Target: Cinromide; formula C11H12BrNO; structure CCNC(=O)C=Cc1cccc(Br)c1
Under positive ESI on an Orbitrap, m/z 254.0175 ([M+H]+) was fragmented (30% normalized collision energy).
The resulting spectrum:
44.013:38[CH2NO+] 72.044:35[C3H6NO+] 102.046:25[C8H6+] 130.041:52[C9H6O+] 180.965:162[C8H6Br+] 208.960:999[C9H6BrO+] 254.018:207[C11H13BrNO+]
